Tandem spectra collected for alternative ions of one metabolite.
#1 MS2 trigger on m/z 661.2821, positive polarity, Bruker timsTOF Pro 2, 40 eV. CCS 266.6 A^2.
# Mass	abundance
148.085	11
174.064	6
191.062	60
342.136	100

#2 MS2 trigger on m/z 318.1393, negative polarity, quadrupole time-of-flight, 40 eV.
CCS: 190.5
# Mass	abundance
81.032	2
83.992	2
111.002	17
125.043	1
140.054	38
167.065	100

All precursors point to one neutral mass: 319.1464 from 661.2821 as [2M+Na]+, 319.1466 from 318.1393 as [M-H]-.
Write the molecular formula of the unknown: C15H21N5OS. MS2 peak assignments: from the [2M+Na]+ precursor, 342.136 C15H21N5NaOS+; 191.062 C8H12N2NaS+; 174.064 C7H9N3NaO+; 148.085 C6H11N3Na+. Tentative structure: CC(C)n1ccc(NC(=O)Nc2nc3c(s2)CCC3(C)C)n1.
